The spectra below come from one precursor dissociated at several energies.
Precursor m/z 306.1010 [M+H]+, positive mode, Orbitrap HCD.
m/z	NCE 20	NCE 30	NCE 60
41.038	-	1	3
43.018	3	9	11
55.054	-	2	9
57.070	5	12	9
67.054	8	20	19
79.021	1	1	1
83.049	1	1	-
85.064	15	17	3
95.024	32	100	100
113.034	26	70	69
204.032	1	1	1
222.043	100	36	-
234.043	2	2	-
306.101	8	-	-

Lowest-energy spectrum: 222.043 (C10H9ClN3O+) on top. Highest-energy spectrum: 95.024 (C4H3N2O+) on top.
{"formula": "C15H16ClN3O2", "smiles": "O=C(Nc1cccc(Cl)c1)c1ccnn1C1CCOCC1"}
